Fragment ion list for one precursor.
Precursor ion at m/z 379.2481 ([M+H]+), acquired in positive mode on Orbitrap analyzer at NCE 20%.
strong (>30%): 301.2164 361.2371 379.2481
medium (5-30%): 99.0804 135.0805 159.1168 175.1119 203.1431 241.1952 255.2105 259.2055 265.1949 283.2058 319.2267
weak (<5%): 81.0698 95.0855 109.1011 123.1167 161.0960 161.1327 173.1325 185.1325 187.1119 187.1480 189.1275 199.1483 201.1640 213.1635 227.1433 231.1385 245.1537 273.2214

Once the [M+H]+ adduct is accounted for, M = 379.2481 - 1.0073 = 378.2408 Da.
Within 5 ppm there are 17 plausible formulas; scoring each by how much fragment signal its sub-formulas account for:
C22H34O5 +0.5 ppm, 89%
C15H34N6O3S -1.3 ppm, 71%
C17H35ClN4O3 +2.8 ppm, 71%
C16H35N4O4P +3.3 ppm, 78%
C15H31FN6O4 +4.6 ppm, 65%
Final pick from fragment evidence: C22H34O5, at +0.5 ppm, RDBE 6.
Explained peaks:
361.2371 C22H33O4+, loss of water (H2O)
319.2267 C20H31O3+, loss of acetic acid (C2H4O2)
301.2164 C20H29O2+, loss of C2H6O3
283.2058 C20H27O+, loss of C2H8O4
259.2055 C18H27O+, loss of C4H8O4
255.2105 C19H27+, loss of C3H8O5
203.1431 C14H19O+, loss of C8H16O4
175.1119 C12H15O+, loss of C10H20O4
159.1168 C12H15+, loss of C10H20O5
Substructures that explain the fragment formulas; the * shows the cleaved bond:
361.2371 *C(=O)CC(C)CCC1(C)C(C)CCC2(C)C(COC(C)=O)=CC(=O)CC21
301.2164 *CC1=CC(=O)CC2C1(C)CCC(C)C2(C)CCC(C)CC(*)=O
Which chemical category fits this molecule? Lipids and lipid-like molecules > Prenol lipids > Diterpenoids
Conclusion: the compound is CC(=O)OCC1=CC(=O)CC2C1(C)CCC(C)C2(C)CCC(C)CC(=O)O, formula C22H34O5.
